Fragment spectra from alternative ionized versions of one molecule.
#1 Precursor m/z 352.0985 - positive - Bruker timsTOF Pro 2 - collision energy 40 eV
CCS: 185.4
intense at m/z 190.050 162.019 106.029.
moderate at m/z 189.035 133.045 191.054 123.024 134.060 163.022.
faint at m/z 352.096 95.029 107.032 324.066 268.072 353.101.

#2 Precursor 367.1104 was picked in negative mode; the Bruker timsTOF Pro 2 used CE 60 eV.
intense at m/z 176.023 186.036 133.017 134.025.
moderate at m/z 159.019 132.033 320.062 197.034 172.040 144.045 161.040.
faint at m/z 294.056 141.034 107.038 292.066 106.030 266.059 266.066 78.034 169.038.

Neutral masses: 368.1178 from 352.0985 as [M+H-NH3]+; 368.1177 from 367.1104 as [M-H]-.
FORMULA	C20H17FN2O4
FRAGMENTS	from the [M+H-NH3]+ precursor, 190.050 C10H8NO3+; 189.035 C11H6FO2+; 162.019 C8H4NO3+; 133.045 C9H6F+; 106.029 C6H4NO+
SMILES	CCOc1ccc(NC(=O)c2ccc(-c3ccc(F)cc3)o2)c(C(N)=O)c1
